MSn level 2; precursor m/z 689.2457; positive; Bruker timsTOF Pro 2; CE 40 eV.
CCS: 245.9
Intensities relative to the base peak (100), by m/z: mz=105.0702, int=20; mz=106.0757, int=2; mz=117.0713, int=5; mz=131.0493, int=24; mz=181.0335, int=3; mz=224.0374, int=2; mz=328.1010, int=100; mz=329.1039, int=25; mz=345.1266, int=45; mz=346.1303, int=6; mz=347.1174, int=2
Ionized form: [2M+H]+. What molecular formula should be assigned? C18H20N2O3S. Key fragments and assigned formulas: 345.1266 C18H21N2O3S+, 328.1010 C18H18NO3S+, 131.0493 C9H7O+. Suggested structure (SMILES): NCc1ccc(CC(=O)NC2CS(=O)(=O)Cc3ccccc32)cc1.
